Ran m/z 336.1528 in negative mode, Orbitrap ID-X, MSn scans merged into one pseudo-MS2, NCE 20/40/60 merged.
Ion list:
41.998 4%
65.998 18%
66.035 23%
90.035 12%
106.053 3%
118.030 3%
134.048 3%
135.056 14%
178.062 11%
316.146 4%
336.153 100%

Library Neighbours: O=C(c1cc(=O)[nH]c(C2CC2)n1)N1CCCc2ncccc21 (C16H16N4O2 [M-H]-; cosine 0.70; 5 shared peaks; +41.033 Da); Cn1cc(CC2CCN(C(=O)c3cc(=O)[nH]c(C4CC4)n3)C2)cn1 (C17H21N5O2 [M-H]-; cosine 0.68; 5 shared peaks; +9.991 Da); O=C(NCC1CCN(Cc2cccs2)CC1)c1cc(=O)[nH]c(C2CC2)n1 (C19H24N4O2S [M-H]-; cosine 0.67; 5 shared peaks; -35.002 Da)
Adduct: [M-H]-
Candidate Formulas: C17H21F2N3O2 (-0.3 ppm), C14H28ClN3O2S (+3.0 ppm), C13H28N3O3PS (+3.5 ppm); 20 CHNOPSFCl formulas within 5 ppm
Formula: C17H21F2N3O2
Diagnostic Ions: 41.998 = cyanate
Smiles: O=C(c1cnc(C2CC2)[nH]c1=O)N1C2CCC1CC(CC(F)F)C2
